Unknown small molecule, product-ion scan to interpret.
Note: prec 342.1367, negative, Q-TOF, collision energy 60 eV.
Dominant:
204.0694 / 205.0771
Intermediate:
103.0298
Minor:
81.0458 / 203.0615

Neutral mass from [M-H]-: 342.1367 + 1.0073 = 343.1440 Da.
Only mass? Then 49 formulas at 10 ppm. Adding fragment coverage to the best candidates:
C12H19ClFN9 +1.1 ppm, 100%
C17H18FN5O2 -1.4 ppm, 100%
C20H17N5O +1.9 ppm, 100%
Tied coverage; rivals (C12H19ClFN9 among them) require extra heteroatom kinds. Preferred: C20H17N5O, +1.9 ppm, RDBE 15.
Peak-by-peak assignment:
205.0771 C14H9N2-, loss of C6H7N3O
204.0694 C14H8N2-, loss of C6H8N3O
Substructures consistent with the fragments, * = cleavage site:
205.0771 *c1cc(-c2ccncc2)nc2ccccc12
204.0694 *c1cc(-c2ccncc2)nc2ccccc12
Taken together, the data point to N-[(1-methyl-1H-pyrazol-5-yl)methyl]-2-(pyridin-4-yl)quinoline-4-carboxamide (C20H17N5O; Cn1nccc1CNC(=O)c1cc(-c2ccncc2)nc2ccccc12).
